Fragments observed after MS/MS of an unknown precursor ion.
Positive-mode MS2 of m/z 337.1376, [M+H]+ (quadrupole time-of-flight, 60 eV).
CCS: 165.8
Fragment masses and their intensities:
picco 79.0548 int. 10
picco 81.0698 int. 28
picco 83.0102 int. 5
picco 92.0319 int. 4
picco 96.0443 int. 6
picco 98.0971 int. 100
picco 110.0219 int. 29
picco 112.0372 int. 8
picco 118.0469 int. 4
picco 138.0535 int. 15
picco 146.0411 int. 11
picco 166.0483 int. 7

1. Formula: C14H19F3N2O4
2. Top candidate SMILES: O=C(NC1(C(=O)O)CCCCC1)C1CC(=O)N(CC(F)(F)F)C1
